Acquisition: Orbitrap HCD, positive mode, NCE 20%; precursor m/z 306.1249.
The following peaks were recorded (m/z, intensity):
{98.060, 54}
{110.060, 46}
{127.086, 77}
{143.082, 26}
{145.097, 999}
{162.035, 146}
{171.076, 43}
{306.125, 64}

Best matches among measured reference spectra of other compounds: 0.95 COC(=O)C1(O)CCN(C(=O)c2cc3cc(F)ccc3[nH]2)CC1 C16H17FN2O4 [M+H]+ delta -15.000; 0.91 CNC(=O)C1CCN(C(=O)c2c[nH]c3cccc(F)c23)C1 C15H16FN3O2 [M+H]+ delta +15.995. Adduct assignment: [M+H]+. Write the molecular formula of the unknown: C15H16FN3O3. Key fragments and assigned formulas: 162.035 C9H5FNO+; 145.097 C6H13N2O2+; 127.086 C6H11N2O+. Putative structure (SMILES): NC(=O)C1(O)CCN(C(=O)c2cc3c(F)cccc3[nH]2)CC1.
